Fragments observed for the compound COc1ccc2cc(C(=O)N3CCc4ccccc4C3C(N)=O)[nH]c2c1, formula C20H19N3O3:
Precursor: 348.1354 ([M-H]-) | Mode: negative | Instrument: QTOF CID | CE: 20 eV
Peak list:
mz:189.067 | rel_int:5; mz:290.107 | rel_int:14; mz:305.130 | rel_int:100; mz:330.125 | rel_int:6; mz:348.136 | rel_int:10
Ion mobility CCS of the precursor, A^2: 186.7
